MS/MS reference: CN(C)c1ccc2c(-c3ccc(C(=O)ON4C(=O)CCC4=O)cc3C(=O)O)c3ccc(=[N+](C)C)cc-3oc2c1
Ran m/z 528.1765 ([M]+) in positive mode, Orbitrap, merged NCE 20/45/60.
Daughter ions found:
151.075 (0.343)
152.079 (0.259)
177.091 (0.105)
178.094 (0.142)
270.150 (0.105)
271.153 (0.254)
272.156 (0.219)
298.125 (0.104) (C21H16NO+)
341.166 (0.330) (C23H21N2O+)
386.164 (1.000)
418.154 (0.258)
528.178 (0.813) (C29H26N3O7+)
